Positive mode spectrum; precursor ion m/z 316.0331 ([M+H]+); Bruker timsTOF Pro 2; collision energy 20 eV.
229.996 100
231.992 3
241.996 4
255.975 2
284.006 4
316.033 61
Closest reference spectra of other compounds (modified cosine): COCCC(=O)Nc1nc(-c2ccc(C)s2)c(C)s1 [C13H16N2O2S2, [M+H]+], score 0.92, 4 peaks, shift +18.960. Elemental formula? C12H11ClFN3O2S. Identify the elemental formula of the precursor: C12H12ClFN3O2S+. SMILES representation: COCCC(=O)Nc1nnc(-c2c(F)cccc2Cl)s1.
